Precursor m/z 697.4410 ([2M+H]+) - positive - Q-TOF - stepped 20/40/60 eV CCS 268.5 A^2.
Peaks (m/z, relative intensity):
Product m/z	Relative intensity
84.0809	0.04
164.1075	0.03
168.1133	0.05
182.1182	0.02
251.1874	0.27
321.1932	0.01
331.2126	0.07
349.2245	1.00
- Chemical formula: C18H28N4O3
- Give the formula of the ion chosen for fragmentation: C36H57N8O6+
- Predicted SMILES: CC(C)N(C)c1cnn(C2CCCN(C(=O)C3(O)CCC3)C2)c(=O)c1
